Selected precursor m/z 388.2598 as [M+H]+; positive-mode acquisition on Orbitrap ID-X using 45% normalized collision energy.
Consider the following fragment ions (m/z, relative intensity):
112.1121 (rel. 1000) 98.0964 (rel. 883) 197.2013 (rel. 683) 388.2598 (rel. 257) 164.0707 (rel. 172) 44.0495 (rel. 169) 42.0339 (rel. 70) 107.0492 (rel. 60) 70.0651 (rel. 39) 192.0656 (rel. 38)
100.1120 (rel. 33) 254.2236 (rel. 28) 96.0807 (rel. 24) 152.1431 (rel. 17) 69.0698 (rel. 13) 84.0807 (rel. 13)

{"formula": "C22H33N3O3", "groups": "amide; tertiary amine; benzene ring; piperidine", "smiles": "CC1CCN(CC2CCCN(C(=O)CNC(=O)COc3ccccc3)C2)CC1"}
